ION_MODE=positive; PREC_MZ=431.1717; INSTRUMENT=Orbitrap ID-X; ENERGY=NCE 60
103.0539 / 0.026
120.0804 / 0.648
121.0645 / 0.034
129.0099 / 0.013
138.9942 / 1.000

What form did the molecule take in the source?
[M+H]+
Which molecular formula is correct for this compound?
C23H27ClN2O4
Any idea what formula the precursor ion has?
C23H28ClN2O4+
Any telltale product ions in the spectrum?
120.0804 = phenylalanine immonium
Unsaturation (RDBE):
11
Which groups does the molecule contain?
ester, amide, methoxy, benzene ring, aryl chloride
Please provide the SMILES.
COC(=O)C(Cc1ccccc1)NC(=O)C(CC(C)C)NC(=O)c1ccc(Cl)cc1
